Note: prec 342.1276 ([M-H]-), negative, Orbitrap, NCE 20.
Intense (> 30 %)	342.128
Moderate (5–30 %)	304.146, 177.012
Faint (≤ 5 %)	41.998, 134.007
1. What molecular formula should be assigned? C18H21N3O2S
2. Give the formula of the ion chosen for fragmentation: C18H20N3O2S-
3. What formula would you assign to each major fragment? 177.012 C8H5N2OS-
4. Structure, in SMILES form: O=C(NC1CC(=O)N(C2CCCCC2)C1)c1cnc2ccsc2c1
